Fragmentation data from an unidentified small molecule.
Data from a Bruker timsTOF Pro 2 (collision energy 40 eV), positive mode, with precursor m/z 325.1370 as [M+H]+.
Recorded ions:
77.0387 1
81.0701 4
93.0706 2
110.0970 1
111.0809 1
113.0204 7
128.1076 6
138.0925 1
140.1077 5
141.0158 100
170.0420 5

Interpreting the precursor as [M+H]+ gives M = 325.1370 - 1.0073, i.e. 324.1297 Da.
50 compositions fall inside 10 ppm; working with C16H18F2N2O3 (+3.6 ppm; RDBE 8).
Can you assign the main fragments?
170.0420 C8H6F2NO+, loss of C8H13NO2
141.0158 C7H3F2O+, loss of C9H16N2O2
140.1077 C8H14NO+, loss of C8H5F2NO2
128.1076 C7H14NO+, loss of C9H5F2NO2
113.0204 C6H3F2+, loss of C10H16N2O3
81.0701 C6H9+, loss of C10H10F2N2O3
Fragment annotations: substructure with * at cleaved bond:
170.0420 *CNC(=O)c1cc(F)cc(F)c1
141.0158 *C(=O)c1cc(F)cc(F)c1
128.1076 *N1CC2(CCOCC2)C1
113.0204 *c1cc(F)cc(F)c1
Identification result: 3,5-difluoro-N-(2-{7-oxa-2-azaspiro[3.5]nonan-2-yl}-2-oxoethyl)benzamide (C16H18F2N2O3) with SMILES c1(C(=O)NCC(=O)N2CC3(CCOCC3)C2)cc(F)cc(F)c1.
